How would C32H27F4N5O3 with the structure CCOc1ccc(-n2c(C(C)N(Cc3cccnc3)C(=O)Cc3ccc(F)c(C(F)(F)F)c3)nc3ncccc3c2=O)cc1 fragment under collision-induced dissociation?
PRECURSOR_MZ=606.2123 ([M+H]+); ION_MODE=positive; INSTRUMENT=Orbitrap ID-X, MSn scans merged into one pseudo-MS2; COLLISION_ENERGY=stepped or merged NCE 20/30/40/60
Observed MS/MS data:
mz	norm. int.	assignment
268.1080	0.42	C15H14N3O2+
240.0768	1.00	C13H10N3O2+
239.0690	0.27
211.0741	0.14
135.0914	0.23	C8H11N2+
121.0396	0.43
93.0572	0.85
93.0447	0.54
92.0493	0.21	C6H6N+
79.0416	0.15
66.0463	0.12
65.0385	0.16	C5H5+
